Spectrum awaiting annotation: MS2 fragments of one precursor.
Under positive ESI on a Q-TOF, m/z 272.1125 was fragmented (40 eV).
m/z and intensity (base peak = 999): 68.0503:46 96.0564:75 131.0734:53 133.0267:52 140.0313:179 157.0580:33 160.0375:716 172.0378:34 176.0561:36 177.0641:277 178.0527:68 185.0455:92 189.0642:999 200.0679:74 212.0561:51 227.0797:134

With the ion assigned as [M+H]+, the free molecule has mass 272.1125 - 1.0073 = 271.1052.
Filtering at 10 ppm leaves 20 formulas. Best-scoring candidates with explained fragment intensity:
C12H17NO6 -1.3 ppm, 92%
C11H12F3N5 +2.7 ppm, 100%
C13H13N5O2 -6.3 ppm, 89%
Anyone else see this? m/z 157.0580 fits C7H7F2N2+ from C11H12F3N5 but nothing from C12H17NO6.
Best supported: C11H12F3N5, mass error +2.7 ppm, RDBE 7.
Formulas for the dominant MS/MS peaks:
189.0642 C8H8F3N2+, loss of C3H5N3
185.0455 C9H6F3N+, loss of C2H7N4
177.0641 C7H8F3N2+, loss of C4H5N3
176.0561 C7H7F3N2+, loss of C4H6N3
172.0378 C8H5F3N+, loss of C3H8N4
160.0375 C7H5F3N+, loss of C4H8N4
157.0580 C7H7F2N2+, loss of C4H6FN3
140.0313 C7H4F2N+, loss of C4H9FN4
96.0564 C4H6N3+, loss of C7H7F3N2
Product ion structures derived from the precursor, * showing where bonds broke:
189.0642 *CNc1ncc(C(F)(F)F)cc1C
177.0641 *Nc1ncc(C(F)(F)F)cc1C
176.0561 *Nc1ncc(C(F)(F)F)cc1C
160.0375 *c1ncc(C(F)(F)F)cc1C
Record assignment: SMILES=n1cc(C(F)(F)F)cc(C)c1NCCc1c[nH]nn1; formula=C11H12F3N5
